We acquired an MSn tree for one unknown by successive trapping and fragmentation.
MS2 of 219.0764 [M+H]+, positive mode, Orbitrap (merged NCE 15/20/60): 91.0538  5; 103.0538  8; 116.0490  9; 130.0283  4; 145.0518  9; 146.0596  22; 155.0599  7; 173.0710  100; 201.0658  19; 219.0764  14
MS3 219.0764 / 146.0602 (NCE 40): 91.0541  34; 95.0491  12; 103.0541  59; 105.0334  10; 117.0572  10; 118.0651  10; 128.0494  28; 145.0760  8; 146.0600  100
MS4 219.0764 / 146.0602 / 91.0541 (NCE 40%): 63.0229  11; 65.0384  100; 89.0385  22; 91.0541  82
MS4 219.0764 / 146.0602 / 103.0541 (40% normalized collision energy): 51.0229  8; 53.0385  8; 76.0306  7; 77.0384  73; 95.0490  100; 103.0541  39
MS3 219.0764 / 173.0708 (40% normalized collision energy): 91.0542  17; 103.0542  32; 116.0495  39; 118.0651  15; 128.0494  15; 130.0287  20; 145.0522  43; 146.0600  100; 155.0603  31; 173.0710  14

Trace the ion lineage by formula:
C11H11N2O3+, minus CH2O2 gives C10H9N2O+
{"formula": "C11H10N2O3", "smiles": "Cc1nn(CC(=O)O)c(=O)c2ccccc12"}
